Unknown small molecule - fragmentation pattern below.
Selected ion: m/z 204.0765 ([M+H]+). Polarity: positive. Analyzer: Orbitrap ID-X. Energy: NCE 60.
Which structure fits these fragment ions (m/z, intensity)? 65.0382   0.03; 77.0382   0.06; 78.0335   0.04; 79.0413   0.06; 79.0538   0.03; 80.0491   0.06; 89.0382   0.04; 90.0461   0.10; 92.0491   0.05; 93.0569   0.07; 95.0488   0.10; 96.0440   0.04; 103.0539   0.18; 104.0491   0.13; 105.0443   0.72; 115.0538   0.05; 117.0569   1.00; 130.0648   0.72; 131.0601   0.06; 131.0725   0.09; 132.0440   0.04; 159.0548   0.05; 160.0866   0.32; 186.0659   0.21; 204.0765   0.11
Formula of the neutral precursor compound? C10H9N3O2
What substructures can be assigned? carboxylic acid, pyridine, pyrazole
Suggested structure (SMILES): c1(-c2ccncc2)nn(C)cc1C(=O)O
